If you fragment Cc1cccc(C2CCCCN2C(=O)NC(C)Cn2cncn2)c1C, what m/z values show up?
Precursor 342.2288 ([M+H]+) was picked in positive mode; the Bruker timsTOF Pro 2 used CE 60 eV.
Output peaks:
77.040 11 C6H5+
79.055 14
91.055 18 C7H7+
103.055 15 C8H7+
105.071 100 C8H9+
115.055 7 C9H7+
117.071 11 C9H9+
119.086 75 C9H11+
128.063 8 C10H8+
129.070 15 C10H9+
130.078 21 C10H10+
131.086 10 C10H11+
133.066 64
143.086 29 C11H11+
145.102 25 C11H13+
158.110 12 C12H14+
CCS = 179.2
